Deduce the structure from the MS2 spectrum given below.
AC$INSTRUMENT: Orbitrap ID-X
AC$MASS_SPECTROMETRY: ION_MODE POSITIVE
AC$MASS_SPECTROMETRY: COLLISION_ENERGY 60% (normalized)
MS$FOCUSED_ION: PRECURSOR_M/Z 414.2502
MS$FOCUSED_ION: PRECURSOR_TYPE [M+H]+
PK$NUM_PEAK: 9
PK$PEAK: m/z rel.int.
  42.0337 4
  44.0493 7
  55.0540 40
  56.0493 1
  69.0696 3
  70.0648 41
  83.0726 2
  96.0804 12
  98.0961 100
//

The [M+H]+ assignment implies a neutral mass of 414.2502 - 1.0073 = 413.2429 Da.
27 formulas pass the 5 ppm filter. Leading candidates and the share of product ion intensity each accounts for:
C22H31N5O3 +0.6 ppm, 100%
C20H33F2N5S +1.1 ppm, 100%
C21H35NO7 +3.8 ppm, 100%
The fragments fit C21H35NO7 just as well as C22H31N5O3, but the true formula is C22H31N5O3 (+0.6 ppm, RDBE 10).
Identify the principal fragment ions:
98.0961 C6H12N+, loss of C16H20N4O3
96.0804 C6H10N+, loss of C16H22N4O3
70.0648 C4H8N+, loss of C18H24N4O3; pyrrolinium (proline/pyrrolidine immonium)
55.0540 C4H7+, loss of C18H25N5O3
44.0493 C2H6N+, loss of C20H26N4O3
Product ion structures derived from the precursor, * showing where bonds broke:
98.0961 *C1CCN(C)CC1
96.0804 *C1CCN(C)CC1
Structure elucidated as CCn1c(=O)[nH]c2cc(C(=O)N(C)C3CCN(C4CCN(C)CC4)C3)ccc2c1=O; its formula is C22H31N5O3.
